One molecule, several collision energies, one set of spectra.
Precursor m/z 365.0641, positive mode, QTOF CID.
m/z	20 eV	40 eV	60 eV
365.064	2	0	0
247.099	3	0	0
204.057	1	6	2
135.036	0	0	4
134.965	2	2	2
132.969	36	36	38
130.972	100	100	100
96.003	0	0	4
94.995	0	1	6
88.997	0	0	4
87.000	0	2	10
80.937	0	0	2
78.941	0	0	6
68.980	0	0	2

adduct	[M+H]+
fragments	130.972 C5H4ClS+
formula	C16H14ClFN4OS
smiles	Cc1nc(C(=O)N(C)Cc2ccc(Cl)s2)nn1-c1ccc(F)cc1
name	N-[(5-chlorothiophen-2-yl)methyl]-1-(4-fluorophenyl)-N,5-dimethyl-1H-1,2,4-triazole-3-carboxamide
